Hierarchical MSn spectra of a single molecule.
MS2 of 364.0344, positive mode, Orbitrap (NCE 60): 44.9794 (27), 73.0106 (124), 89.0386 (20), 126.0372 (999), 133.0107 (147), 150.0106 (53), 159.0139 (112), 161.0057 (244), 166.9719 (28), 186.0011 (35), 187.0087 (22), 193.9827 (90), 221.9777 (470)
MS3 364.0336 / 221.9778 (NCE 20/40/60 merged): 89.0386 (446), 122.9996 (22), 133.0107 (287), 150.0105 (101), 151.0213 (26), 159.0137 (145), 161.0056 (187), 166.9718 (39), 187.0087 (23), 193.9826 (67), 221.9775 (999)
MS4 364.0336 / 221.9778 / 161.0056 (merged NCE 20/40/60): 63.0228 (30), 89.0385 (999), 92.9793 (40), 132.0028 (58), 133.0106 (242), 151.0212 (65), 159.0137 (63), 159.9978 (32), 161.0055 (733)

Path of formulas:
C16H15ClN3OS2+, minus C6H10N2S gives C10H5ClNOS+, minus CClN gives C9H5OS+
{"adduct": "[M+H]+", "formula": "C16H14ClN3OS2", "class": "Azoles / Thiazoles", "smiles": "Cc1csc(CCNC(=O)c2sc(Cl)nc2-c2ccccc2)n1"}
